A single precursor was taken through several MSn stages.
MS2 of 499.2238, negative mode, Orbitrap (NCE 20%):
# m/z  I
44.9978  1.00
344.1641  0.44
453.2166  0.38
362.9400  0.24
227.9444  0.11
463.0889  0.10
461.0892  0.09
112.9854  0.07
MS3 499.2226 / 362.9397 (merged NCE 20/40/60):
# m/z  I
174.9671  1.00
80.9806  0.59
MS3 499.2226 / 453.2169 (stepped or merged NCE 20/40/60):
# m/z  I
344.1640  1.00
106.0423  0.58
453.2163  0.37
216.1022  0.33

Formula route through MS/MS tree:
C30H31N2O5-, minus CH2O2 gives C29H29N2O3-
Identify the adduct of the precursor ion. [M+HCOO]-. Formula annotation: C29H30N2O3. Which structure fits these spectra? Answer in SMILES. Cc1ccc(C(NC(=O)Cc2ccc(OCc3c(C)noc3C)cc2)c2ccccc2)c(C)c1.
